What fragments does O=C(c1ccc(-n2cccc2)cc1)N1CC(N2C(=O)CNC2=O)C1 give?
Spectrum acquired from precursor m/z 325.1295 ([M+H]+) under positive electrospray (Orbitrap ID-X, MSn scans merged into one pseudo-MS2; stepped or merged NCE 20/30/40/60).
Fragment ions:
[56.0130, 8 | 63.0228, 11 | 65.0385, 11 | 89.0385, 16 | 99.0552, 4 | 115.0541, 99 | 116.0493, 10 | 127.0501, 6 | 129.0657, 4 | 140.0493, 4 | 141.0571, 30 | 142.0650, 64 | 157.0607, 25 | 160.0757, 4 | 170.0600, 100 | 325.1296, 29]
